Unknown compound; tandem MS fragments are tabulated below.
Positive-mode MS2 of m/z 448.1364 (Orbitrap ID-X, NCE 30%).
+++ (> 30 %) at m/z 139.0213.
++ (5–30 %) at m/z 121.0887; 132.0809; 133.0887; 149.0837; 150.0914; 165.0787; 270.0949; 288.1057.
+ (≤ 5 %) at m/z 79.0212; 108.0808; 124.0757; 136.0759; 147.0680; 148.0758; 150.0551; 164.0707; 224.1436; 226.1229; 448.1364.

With [M+H]+ as the ion type, we get M = 448.1364 - 1.0073 = 447.1291.
123 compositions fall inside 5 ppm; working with C21H25N3O4S2 (+1.1 ppm; RDBE 11).
Fragment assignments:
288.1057 C16H18NO2S+, loss of C5H8N2O2S
270.0949 C16H16NOS+, loss of C5H10N2O3S
139.0213 C7H7OS+, loss of C14H19N3O3S
133.0887 C9H11N+, loss of C12H15N2O4S2
132.0809 C9H10N+, loss of C12H16N2O4S2
Suggested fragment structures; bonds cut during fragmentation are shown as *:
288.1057 *c1ccc(C)c(N(C)S(=O)(=O)c2ccc(C)cc2)c1C
133.0887 *c1ccc(C)c(N(*)C)c1C
132.0809 *c1ccc(C)c(N(*)C)c1C
Assigned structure Cc1ccc(S(=O)(=O)N(C)c2c(C)ccc(S(=O)(=O)n3nc(C)cc3C)c2C)cc1; molecular formula C21H25N3O4S2.
